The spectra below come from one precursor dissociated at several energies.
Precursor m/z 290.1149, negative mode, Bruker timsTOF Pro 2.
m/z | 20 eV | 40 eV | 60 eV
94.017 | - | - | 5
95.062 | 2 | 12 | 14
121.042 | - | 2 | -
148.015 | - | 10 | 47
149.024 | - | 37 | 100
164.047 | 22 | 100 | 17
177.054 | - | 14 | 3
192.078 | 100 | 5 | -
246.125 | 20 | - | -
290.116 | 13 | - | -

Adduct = [M-H]-
Formula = C14H17N3O4
Smiles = CCn1cc(C(=O)N(C)Cc2cc(C(=O)O)c(C)o2)cn1
